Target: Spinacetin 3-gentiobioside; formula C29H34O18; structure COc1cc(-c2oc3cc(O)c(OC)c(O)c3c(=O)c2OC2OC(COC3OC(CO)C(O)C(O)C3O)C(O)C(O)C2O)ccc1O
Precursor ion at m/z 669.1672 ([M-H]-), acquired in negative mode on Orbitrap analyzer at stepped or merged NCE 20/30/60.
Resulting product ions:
mz,intensity
258.015,12
259.023,8
273.039,6
286.010,17
287.018,44
301.034,17
302.041,9
314.005,5
329.028,16
330.036,14
344.051,12
345.059,100
